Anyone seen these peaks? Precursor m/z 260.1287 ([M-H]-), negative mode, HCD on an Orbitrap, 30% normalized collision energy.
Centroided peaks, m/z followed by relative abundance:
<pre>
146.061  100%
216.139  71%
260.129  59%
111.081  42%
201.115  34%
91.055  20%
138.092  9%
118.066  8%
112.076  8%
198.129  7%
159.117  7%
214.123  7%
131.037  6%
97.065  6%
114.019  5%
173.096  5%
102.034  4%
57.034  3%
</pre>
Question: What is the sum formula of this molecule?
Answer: C15H19NO3
Question: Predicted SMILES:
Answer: CN(CC(=O)O)C(=O)C1(c2ccccc2)CCCC1
